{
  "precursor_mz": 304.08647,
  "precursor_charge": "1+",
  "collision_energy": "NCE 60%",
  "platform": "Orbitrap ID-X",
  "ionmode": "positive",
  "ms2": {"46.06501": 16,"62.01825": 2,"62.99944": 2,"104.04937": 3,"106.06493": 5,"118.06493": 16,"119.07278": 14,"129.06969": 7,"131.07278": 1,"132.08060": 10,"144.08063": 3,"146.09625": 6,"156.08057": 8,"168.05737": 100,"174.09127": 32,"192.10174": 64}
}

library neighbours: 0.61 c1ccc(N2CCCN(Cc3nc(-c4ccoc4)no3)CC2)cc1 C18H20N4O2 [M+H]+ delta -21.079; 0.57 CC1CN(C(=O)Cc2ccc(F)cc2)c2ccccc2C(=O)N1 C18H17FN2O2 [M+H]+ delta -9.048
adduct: [M+H]+
formula: C14H19Cl2NO2
fragments: 192.10174 C11H14NO2+, 174.09127 C11H12NO+, 168.05737 C9H11ClN+
class: Organonitrogen compounds / Nitrogen mustard compounds
groups: carboxylic acid; aniline nitrogen; benzene ring
smiles: O=C(O)CCCc1ccc(N(CCCl)CCCl)cc1
name: chlorambucil
